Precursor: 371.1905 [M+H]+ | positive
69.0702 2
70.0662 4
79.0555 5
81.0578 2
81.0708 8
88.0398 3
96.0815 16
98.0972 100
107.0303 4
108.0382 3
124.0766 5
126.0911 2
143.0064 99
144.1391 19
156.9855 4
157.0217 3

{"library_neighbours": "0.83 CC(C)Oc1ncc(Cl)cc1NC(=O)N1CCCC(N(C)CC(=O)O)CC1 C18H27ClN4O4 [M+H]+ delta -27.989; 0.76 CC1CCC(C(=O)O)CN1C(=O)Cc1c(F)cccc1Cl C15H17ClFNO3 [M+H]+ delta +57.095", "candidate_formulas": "C19H28ClFN2O2 (+2.4 ppm), C18H28FN2O3P (+2.9 ppm), C15H24ClFN8 (+9.7 ppm); 63 CHNOPSFCl formulas within 10 ppm", "formula": "C19H28ClFN2O2", "smiles": "CCOCC1CCCN(C(=O)NCC(C)(C)c2cccc(Cl)c2F)C1", "instrument": "Bruker timsTOF Pro 2", "collision_energy": "60 eV", "ccs": "178.8"}
